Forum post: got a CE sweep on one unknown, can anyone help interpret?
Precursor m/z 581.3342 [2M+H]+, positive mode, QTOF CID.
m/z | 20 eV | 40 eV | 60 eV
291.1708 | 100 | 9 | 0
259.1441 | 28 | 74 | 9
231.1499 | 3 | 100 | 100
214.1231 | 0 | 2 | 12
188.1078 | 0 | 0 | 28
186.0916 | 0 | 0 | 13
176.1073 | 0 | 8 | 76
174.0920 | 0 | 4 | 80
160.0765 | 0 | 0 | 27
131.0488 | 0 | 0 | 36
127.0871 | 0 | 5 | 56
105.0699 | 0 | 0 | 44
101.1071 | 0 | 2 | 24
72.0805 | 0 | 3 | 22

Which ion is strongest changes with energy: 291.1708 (C16H23N2O3+) at the low end, 231.1499 (C14H19N2O+) at the high end.
Fragments	291.1708 C16H23N2O3+, 259.1441 C15H19N2O2+, 231.1499 C14H19N2O+, 214.1231 C14H16NO+, 188.1078 C12H14NO+, 186.0916 C12H12NO+, 176.1073 C11H14NO+, 174.0920 C11H12NO+
Formula	C16H22N2O3
Smiles	COCc1cccc(CC(=O)N2CCCNC(=O)C2C)c1
